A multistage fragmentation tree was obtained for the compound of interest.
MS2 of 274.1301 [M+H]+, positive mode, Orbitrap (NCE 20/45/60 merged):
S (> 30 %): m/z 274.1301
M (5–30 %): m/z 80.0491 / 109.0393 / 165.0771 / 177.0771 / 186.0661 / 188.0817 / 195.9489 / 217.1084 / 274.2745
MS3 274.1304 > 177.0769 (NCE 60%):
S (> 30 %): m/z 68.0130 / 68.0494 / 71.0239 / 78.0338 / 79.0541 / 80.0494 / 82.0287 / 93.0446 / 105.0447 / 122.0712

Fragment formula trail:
C13H16N5O2+ -(C5H7NO)-> C8H9N4O+
1. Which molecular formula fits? C13H15N5O2
2. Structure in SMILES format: Cc1noc2ncnc(N3CCC4(CNC(=O)C4)C3)c12
